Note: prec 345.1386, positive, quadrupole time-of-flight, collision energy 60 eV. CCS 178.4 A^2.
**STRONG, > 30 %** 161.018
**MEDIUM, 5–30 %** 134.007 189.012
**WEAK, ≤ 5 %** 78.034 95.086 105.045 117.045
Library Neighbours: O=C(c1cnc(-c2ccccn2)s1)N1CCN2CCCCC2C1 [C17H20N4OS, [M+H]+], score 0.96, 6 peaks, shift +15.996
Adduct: [M+H]+
Candidate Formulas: C17H20N4O2S (+1.8 ppm), C13H24Cl2F2N4 (-9.5 ppm), C22H20N2S (-9.9 ppm); 72 CHNOPSFCl formulas within 10 ppm
Formula: C17H20N4O2S
Groups: amide, pyridine, piperidine, thiazole
Smiles: C(=O)(c1cnc(-c2ccccn2)s1)N1CCCC(CCC(N)=O)C1
